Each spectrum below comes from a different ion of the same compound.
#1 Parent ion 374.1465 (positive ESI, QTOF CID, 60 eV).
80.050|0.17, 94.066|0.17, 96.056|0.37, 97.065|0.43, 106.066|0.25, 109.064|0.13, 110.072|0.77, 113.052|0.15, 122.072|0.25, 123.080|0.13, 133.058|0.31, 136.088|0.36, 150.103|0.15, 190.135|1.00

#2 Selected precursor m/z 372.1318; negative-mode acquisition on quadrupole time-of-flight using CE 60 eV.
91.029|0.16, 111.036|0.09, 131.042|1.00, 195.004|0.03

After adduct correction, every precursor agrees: 373.1392 from 374.1465 as [M+H]+; 373.1391 from 372.1318 as [M-H]-.
Formula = C15H21F2N5O2S
Fragments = from the [M+H]+ precursor, 133.058 C5H7F2N2+
Smiles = O=S(=O)(Nc1cc(C2CCCCCC2)[nH]n1)c1cnn(CC(F)F)c1
